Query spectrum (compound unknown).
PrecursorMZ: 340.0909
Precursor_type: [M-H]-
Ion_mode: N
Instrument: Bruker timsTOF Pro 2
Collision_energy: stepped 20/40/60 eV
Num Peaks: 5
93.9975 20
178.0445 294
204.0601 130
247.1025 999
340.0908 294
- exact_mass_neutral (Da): 341.0980
- Give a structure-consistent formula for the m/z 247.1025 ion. C12H15N4S-
- Formula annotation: C13H19N5O2S2
- Tentative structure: Cc1csc2nc(C)nc(N3CCN(S(=O)(=O)NC)CC3)c12
- Proper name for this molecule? 4-{2,5-dimethylthieno[2,3-d]pyrimidin-4-yl}-N-methylpiperazine-1-sulfonamide
